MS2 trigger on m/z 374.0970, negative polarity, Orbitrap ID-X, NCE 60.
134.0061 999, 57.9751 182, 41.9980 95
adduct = [M-H]-
neutral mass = 375.1041
formula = C21H17N3O2S
diagnostic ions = 41.9980 = cyanate
rdbe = 15
groups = amide; benzene ring; thiazole
smiles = O=C(NCCNC(=O)c1cccc2ccccc12)c1nc2ccccc2s1
